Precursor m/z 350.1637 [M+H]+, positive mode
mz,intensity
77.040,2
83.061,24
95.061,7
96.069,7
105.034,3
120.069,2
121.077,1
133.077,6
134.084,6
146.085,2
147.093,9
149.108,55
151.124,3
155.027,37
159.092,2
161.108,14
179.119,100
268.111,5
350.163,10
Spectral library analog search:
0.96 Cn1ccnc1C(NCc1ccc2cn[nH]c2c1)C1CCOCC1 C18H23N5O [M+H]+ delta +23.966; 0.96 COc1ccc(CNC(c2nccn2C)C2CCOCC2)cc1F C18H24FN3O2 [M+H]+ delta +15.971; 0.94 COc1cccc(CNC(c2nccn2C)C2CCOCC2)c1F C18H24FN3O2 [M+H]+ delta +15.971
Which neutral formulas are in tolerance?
C18H24ClN3O2 (+2.1 ppm), C15H28Cl2F3N (+3.8 ppm), C19H27NOS2 (+8.6 ppm), C9H25F2N7OS2 (+9.8 ppm); 54 CHNOPSFCl formulas within 10 ppm
Q: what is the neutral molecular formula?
C18H24ClN3O2
Functional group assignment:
methoxy, secondary amine, benzene ring, imidazole, aryl chloride
What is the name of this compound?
[(3-chloro-4-methoxyphenyl)methyl][(1-methyl-1H-imidazol-2-yl)(oxan-4-yl)methyl]amine
Which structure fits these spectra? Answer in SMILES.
c1c(CNC(c2nccn2C)C2CCOCC2)ccc(OC)c1Cl
Instrument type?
Bruker timsTOF Pro 2
Collision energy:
stepped 20/40/60 eV
CCS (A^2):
179.2
